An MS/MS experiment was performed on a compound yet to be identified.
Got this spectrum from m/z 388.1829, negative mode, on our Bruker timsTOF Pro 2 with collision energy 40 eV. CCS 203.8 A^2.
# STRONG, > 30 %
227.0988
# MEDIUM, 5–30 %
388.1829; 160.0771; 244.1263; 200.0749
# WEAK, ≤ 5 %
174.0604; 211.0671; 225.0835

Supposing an [M-H]- ion, M works out to 388.1829 + 1.0073 = 389.1902 Da.
Elemental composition C24H24FN3O (-0.4 ppm, RDBE 14), picked from 75 formulas within 10 ppm.
Key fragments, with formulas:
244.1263 C14H15FN3-, loss of C10H8O
227.0988 C14H12FN2-, loss of C10H11NO
200.0749 C12H9FN2-, loss of C12H14NO
160.0771 C10H10NO-, loss of C14H13FN2
Fragment-to-structure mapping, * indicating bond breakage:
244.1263 *N1CCCCC1c1nc(-c2cccc(F)c2)c[nH]1
227.0988 *CCCCC(*)c1nc(-c2cccc(F)c2)c[nH]1
200.0749 *CCC(*)c1nc(-c2cccc(F)c2)c[nH]1
160.0771 *N(*)C(=O)C1CC1c1ccccc1
Record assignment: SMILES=O=C(C1CC1c1ccccc1)N1CCCCC1c1nc(-c2cccc(F)c2)c[nH]1; formula=C24H24FN3O
